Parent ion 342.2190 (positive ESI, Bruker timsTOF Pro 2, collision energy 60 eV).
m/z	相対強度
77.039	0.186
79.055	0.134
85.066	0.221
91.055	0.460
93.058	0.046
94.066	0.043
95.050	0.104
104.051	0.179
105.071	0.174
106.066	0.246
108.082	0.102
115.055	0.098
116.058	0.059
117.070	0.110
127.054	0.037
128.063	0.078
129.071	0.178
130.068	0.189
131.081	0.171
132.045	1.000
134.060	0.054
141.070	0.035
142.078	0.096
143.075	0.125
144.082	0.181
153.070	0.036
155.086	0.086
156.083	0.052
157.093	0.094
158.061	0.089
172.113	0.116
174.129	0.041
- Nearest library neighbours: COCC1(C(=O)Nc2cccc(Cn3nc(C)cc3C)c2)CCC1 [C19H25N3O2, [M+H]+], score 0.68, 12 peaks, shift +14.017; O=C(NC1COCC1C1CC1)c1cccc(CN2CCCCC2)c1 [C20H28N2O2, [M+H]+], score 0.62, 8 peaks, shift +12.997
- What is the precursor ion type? [M+H]+
- Top-ranked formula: C20H27N3O2
- MS2 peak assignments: 144.082 C10H10N+; 132.045 C8H6NO+; 130.068 C9H8N+; 106.066 C7H8N+; 104.051 C7H6N+; 91.055 C7H7+; 85.066 C5H9O+; 77.039 C6H5+
- Compound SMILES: CCOC1(C(=O)Nc2cccc(Cn3nc(C)cc3C)c2)CCCC1
